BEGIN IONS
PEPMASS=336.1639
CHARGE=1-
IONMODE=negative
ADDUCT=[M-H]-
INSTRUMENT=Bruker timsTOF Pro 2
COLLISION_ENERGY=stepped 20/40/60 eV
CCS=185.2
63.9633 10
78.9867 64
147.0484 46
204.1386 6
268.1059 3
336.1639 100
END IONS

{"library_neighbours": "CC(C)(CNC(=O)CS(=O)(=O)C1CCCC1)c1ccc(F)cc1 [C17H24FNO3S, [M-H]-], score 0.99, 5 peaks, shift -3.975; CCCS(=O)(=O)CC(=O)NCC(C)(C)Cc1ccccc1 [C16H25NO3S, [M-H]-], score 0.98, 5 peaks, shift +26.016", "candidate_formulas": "C18H27NO3S (0.0 ppm), C19H20FN5 (+2.7 ppm), C18H25ClFN3 (-2.8 ppm), C12H28N5O2PS (+3.1 ppm), C15H25F2NO5 (+3.3 ppm); 31 CHNOPSFCl formulas within 10 ppm", "formula": "C18H27NO3S", "precursor_ion": "C18H26NO3S-", "fragments": "204.1386 C13H18NO-, 147.0484 C6H11O2S-, 78.9867 CH3O2S-, 63.9633 O2S-", "rdbe": "6", "smiles": "c1cc(C)ccc1C(C)(C)CNC(=O)CS(=O)(=O)C1CCCC1", "name": "2-(cyclopentanesulfonyl)-N-[2-methyl-2-(4-methylphenyl)propyl]acetamide"}
